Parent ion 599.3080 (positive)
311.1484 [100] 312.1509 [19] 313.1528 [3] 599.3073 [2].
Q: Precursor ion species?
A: [2M+Na]+
Q: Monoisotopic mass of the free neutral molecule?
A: 288.1586
Q: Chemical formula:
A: C15H20N4O2
Q: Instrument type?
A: Bruker timsTOF Pro 2
Q: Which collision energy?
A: 20/40/60 eV combined
Q: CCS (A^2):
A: 250.1
